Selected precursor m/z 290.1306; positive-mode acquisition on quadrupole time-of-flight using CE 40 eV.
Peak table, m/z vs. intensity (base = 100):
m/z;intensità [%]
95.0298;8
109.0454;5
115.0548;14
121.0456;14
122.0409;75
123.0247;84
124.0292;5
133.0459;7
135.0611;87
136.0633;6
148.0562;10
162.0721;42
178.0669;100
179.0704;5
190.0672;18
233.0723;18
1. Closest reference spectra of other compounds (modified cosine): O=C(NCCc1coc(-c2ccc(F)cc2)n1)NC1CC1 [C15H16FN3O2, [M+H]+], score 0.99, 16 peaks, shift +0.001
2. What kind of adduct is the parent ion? [M+H]+
3. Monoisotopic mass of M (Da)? 289.1227
4. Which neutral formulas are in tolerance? C17H20ClNO (-0.1 ppm), C15H16FN3O2 (+2.3 ppm), C18H15N3O (+6.3 ppm), C8H21F2N5S2 (+9.3 ppm), C9H21ClFN3O4 (+9.9 ppm); 25 CHNOPSFCl formulas within 10 ppm
5. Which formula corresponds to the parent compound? C15H16FN3O2
6. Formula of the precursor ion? C15H17FN3O2+
7. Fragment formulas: 233.0723 C12H10FN2O2+, 190.0672 C11H9FNO+, 178.0669 C10H9FNO+, 162.0721 C10H9FN+, 148.0562 C9H7FN+
8. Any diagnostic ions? 109.0454 = fluorobenzyl
9. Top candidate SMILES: C(=C)CNC(=O)NCCc1coc(-c2ccc(F)cc2)n1
10. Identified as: 1-{2-[2-(4-fluorophenyl)-1,3-oxazol-4-yl]ethyl}-3-(prop-2-en-1-yl)urea
